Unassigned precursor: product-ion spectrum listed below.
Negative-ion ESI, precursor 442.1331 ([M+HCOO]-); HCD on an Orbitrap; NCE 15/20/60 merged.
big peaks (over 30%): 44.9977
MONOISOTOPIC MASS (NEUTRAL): 397.1350. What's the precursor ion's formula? C21H18F2N5O4-. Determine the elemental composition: C20H17F2N5O2. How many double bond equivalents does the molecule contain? 14. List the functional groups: benzene ring; aryl fluoride. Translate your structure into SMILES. Cc1c(-c2nc(Cc3cccc(F)c3)no2)nnn1CCOc1ccc(F)cc1. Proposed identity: 5-{1-[2-(4-fluorophenoxy)ethyl]-5-methyl-1H-1,2,3-triazol-4-yl}-3-[(3-fluorophenyl)methyl]-1,2,4-oxadiazole.
